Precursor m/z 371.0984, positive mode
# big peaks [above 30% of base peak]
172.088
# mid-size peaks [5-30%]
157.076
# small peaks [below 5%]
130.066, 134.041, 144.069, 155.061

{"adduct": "[M+H]+", "formula": "C18H15FN4O2S", "groups": "nitrile; sulfonamide; benzene ring; imidazole; aryl fluoride", "smiles": "N#Cc1ccc(CS(=O)(=O)NCc2ccccc2-n2ccnc2)c(F)c1", "instrument": "Bruker timsTOF Pro 2", "collision_energy": "40 eV", "ccs": "184.7"}
